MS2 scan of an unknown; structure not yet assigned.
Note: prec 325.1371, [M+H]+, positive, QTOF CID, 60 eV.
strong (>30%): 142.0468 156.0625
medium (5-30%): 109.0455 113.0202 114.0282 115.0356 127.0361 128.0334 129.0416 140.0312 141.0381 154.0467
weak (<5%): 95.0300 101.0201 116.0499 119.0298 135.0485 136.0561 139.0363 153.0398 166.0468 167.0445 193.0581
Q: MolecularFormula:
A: C16H18F2N2O3
Q: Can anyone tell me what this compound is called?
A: 3-[(3,4-difluorophenyl)({4H,6H,7H-pyrano[3,4-d][1,2]oxazol-3-yl}methyl)amino]propan-1-ol
Q: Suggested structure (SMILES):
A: OCCCN(Cc1noc2c1COCC2)c1ccc(F)c(F)c1
